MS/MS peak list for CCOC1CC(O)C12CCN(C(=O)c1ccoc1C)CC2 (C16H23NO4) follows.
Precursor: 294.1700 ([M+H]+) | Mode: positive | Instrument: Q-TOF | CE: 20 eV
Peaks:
[
109.029|90 C6H5O2+
122.097|14 C8H12N+
124.113|2 C8H14N+
168.138|4 C10H18NO+
184.134|2 C10H18NO2+
186.149|7 C10H20NO2+
248.128|4 C14H18NO3+
294.170|100 C16H24NO4+
]
